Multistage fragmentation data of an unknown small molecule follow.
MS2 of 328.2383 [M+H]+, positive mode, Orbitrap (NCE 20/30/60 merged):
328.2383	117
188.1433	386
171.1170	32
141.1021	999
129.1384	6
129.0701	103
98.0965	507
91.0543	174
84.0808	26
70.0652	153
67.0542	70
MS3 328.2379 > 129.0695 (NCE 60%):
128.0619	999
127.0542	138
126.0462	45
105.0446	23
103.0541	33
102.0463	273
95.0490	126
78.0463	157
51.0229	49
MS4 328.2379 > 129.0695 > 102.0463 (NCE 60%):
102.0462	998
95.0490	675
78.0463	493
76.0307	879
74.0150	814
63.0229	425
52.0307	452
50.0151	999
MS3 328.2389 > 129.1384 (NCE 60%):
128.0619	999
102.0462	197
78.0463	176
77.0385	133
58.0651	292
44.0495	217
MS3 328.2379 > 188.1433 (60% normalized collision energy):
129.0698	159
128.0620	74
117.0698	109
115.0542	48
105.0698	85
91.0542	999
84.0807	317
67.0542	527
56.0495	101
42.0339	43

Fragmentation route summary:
C20H30N3O+ -(C10H21N3O)-> C10H9+ -(C2H3)-> C8H6+
C20H30N3O+ -(C7H12N2O)-> C13H18N+
Question: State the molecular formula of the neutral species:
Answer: C20H29N3O
Question: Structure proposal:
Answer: CN1CCCC(NC(=O)N2C3CCC2CC(c2ccccc2)C3)C1
Question: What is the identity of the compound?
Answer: (1R,3R,5S)-N-(1-methylpiperidin-3-yl)-3-phenyl-8-azabicyclo[3.2.1]octane-8-carboxamide
